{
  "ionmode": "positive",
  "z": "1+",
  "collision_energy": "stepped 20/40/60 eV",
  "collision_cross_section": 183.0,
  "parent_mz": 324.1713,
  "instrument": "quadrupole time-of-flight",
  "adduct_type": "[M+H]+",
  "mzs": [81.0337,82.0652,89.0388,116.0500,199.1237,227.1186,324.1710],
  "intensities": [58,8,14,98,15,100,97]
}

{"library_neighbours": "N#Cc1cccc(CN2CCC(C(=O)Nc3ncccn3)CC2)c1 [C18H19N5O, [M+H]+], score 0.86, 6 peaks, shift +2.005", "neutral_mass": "323.1634", "candidate_formulas": "C19H21N3O2 (+2.0 ppm), C14H22ClN7 (+4.6 ppm), C14H27FNO4P (-6.7 ppm), C15H27ClFNO3 (-7.2 ppm); 28 CHNOPSFCl formulas within 10 ppm", "formula": "C19H21N3O2", "precursor_ion": "C19H22N3O2+", "smiles": "N#Cc1ccc(CN2CCC(C(=O)NCc3ccco3)CC2)cc1"}
